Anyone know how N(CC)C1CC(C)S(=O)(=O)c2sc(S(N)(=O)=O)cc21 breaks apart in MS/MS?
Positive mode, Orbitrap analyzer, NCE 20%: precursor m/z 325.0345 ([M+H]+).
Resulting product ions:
[198.9881:1000[C8H7O2S2+] 46.0651:564[C2H8N+] 216.0147:405[C8H10NO2S2+] 325.0344:198[C10H17N2O4S3+] 235.9503:158[C6H6NO3S3+] 151.0211:98 279.9766:97[C8H10NO4S3+] 135.0263:85[C8H7S+] 215.0069:50[C8H9NO2S2+] 136.0341:50[C8H8S+]]
